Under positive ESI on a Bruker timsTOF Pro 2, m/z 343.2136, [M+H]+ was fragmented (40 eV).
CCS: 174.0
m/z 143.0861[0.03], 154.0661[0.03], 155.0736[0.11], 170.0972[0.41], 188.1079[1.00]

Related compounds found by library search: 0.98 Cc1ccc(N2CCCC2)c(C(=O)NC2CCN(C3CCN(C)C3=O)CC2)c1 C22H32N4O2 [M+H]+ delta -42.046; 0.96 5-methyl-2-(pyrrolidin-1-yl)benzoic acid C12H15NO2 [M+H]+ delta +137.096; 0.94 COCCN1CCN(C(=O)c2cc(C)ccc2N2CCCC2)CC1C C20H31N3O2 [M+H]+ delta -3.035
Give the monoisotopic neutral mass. 342.2056
Candidate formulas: C19H26N4O2 (+2.2 ppm), C18H31ClN2O2 (-3.2 ppm), C14H26F4N4O (+6.0 ppm), C13H31ClN4O4 (+8.6 ppm), C9H30N10S2 (-9.7 ppm); 33 CHNOPSFCl formulas within 10 ppm
What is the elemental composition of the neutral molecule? C19H26N4O2
Can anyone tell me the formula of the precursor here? C19H27N4O2+
Which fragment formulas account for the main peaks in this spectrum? 188.1079 C12H14NO+; 170.0972 C12H12N+; 155.0736 C11H9N+; 154.0661 C11H8N+
Functional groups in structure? amide, aniline nitrogen, urea, benzene ring, piperidine, pyrrolidine
Candidate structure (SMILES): Cc1ccc(N2CCCC2)c(C(=O)N2CCC3C(C2)NC(=O)N3C)c1
